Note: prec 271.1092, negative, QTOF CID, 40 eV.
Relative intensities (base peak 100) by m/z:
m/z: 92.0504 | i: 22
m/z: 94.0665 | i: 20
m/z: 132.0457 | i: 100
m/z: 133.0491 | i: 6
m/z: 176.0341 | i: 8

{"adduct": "[M-H]-", "formula": "C15H16N2O3", "name": "5-(1-cyanocyclopentaneamido)-2-methylbenzoic acid", "smiles": "Cc1ccc(NC(=O)C2(C#N)CCCC2)cc1C(=O)O"}
